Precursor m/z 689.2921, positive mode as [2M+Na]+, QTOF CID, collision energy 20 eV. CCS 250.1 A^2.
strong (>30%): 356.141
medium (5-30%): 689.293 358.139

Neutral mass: 333.1511. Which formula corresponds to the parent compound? C17H23N3O2S.
